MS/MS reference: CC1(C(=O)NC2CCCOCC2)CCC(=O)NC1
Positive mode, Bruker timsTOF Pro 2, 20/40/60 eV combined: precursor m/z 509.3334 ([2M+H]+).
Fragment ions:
MZ,relative abundance
81.071,2
112.076,8
157.098,4
226.145,9
255.171,100
509.334,2
CCS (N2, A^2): 225.4
